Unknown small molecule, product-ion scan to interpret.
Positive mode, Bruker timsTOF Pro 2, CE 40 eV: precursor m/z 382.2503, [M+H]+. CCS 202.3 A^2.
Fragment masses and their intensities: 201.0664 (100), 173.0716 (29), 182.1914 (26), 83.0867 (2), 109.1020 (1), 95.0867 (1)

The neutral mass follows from [M+H]+ as 382.2503 - 1.0073 = 381.2430 Da.
Mass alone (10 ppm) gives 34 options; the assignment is C23H31N3O2, error +3.7 ppm, RDBE 10.
Given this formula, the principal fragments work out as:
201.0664 C11H9N2O2+, loss of C12H23N
182.1914 C12H24N+, loss of C11H8N2O2
173.0716 C10H9N2O+, loss of C13H23NO
Substructures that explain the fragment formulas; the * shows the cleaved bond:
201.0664 *C(=O)CCc1nc2ccccc2c(=O)[nH]1
182.1914 *N1CCCC1CCC1CCCCC1
173.0716 *CCc1nc2ccccc2c(=O)[nH]1
Compound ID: 2-{3-[2-(2-cyclohexylethyl)pyrrolidin-1-yl]-3-oxopropyl}-3,4-dihydroquinazolin-4-one; molecular formula C23H31N3O2; SMILES c1ccc2c(=O)[nH]c(CCC(=O)N3CCCC3CCC3CCCCC3)nc2c1
